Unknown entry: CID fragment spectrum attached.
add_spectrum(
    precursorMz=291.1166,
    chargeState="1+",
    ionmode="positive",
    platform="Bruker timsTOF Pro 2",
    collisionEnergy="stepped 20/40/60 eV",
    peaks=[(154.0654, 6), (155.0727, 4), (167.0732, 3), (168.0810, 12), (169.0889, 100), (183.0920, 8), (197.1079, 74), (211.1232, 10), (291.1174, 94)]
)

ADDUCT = [M+H]+
FORMULA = C15H18N2O2S
SMILES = CCN(Cc1cccc(-c2ccncc2)c1)S(C)(=O)=O
